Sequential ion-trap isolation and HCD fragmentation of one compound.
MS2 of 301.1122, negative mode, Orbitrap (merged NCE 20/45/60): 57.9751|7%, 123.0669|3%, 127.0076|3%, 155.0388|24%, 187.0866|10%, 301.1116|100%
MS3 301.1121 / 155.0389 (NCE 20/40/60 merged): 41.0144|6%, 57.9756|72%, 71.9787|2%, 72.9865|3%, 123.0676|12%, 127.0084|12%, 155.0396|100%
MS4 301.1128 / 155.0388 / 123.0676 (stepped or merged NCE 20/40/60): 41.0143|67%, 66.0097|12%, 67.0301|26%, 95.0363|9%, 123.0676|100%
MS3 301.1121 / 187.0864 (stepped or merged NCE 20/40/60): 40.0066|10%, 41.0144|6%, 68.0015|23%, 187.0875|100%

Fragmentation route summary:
C15H17N4OS-, minus C10H10O gives C5H7N4S-, minus S gives C5H7N4-
{"adduct": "[M-H]-", "formula": "C15H18N4OS", "smiles": "CCC(C(=O)Nc1nnc2n1CCCS2)c1ccccc1"}
